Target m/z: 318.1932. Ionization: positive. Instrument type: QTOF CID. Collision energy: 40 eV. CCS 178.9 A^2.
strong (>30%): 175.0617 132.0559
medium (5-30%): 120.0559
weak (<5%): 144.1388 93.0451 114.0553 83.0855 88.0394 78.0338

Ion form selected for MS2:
[M+H]+
Calculate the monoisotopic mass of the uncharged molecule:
317.1852
Empirical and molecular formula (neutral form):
C16H23N5O2
Major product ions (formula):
175.0617 C8H7N4O+; 132.0559 C7H6N3+; 120.0559 C6H6N3+
Write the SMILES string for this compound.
CC(C)CC1COCCN1C(=O)NCc1nnc2ccccn12
